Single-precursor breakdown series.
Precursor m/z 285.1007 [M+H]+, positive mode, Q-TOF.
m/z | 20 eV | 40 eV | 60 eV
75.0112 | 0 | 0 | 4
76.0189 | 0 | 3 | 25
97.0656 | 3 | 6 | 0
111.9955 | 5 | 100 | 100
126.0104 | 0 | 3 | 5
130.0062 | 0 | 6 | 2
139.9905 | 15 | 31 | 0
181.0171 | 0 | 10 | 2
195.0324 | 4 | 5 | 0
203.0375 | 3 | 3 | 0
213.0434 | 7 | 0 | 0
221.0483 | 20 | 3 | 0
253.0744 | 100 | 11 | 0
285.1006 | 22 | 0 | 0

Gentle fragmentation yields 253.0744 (C12H14ClN2O2+) as the main ion, while stronger fragmentation makes 111.9955 (C5H3ClN+) the main ion.
Question: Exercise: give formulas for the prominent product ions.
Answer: 253.0744 C12H14ClN2O2+, 221.0483 C11H10ClN2O+, 139.9905 C6H3ClNO+, 111.9955 C5H3ClN+, 76.0189 C5H2N+
Question: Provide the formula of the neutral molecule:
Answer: C13H17ClN2O3
Question: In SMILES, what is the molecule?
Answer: COCC1CC(OC)CN1C(=O)c1ccc(Cl)cn1
